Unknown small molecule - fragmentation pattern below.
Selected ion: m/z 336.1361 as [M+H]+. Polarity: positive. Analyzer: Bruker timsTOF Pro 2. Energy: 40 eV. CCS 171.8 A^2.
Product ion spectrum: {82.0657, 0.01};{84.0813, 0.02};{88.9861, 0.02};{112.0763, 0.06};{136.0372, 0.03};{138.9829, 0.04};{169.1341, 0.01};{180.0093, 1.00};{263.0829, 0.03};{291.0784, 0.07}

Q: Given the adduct [M+H]+, what is the neutral mass? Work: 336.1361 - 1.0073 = 335.1288 Da.
A 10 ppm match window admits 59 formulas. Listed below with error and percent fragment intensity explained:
C9H18FN9O2S 0.0 ppm, 100%
C13H23Cl2N5O +2.6 ppm, 99%
C14H20F3N3OS +2.7 ppm, 100%
Tie-break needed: C14H20F3N3OS = C9H18FN9O2S on fragment coverage. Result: C14H20F3N3OS (+2.7 ppm, RDBE 5).
Key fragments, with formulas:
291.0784 C12H14F3N2OS+, loss of dimethylamine or ethylamine (C2H7N)
263.0829 C11H14F3N2S+, loss of C3H7NO
180.0093 C6H5F3NS+, loss of C8H16N2O
112.0763 C6H10NO+, loss of C8H11F3N2S
Fragment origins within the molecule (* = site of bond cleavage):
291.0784 *C(=O)C1CCN(Cc2sc(C)nc2C(F)(F)F)CC1
263.0829 *C1CCN(Cc2sc(C)nc2C(F)(F)F)CC1
180.0093 *Cc1sc(C)nc1C(F)(F)F
Hence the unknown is CCNC(=O)C1CCN(Cc2sc(C)nc2C(F)(F)F)CC1, corresponding to C14H20F3N3OS.
